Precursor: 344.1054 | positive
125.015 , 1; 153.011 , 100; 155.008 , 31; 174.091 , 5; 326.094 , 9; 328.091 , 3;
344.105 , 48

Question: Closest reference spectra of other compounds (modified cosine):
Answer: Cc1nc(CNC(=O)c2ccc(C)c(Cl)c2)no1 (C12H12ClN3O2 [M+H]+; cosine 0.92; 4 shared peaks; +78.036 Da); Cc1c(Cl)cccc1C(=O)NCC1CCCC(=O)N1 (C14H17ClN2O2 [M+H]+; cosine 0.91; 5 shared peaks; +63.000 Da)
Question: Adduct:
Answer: [M+H]+
Question: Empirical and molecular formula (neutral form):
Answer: C19H18ClNO3
Question: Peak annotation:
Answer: 326.094 C19H17ClNO2+; 174.091 C11H12NO+; 153.011 C8H6ClO+
Question: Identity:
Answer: rac-(3R,4R)-1-(3-chloro-2-methylbenzoyl)-4-phenylpyrrolidine-3-carboxylic acid
Question: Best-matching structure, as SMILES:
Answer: Cc1c(Cl)cccc1C(=O)N1CC(C(=O)O)C(c2ccccc2)C1
Question: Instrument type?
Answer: Bruker timsTOF Pro 2
Question: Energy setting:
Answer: 20 eV
Question: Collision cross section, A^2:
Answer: 178.9
